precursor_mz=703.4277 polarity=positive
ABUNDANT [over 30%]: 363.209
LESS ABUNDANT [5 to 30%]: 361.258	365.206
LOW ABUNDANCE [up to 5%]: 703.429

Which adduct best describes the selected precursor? [2M+Na]+. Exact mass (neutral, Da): 340.2184. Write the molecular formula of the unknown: C18H32N2O2S. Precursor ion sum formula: C36H64N4NaO4S2+. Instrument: Bruker timsTOF Pro 2. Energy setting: 20/40/60 eV combined. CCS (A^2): 269.1.
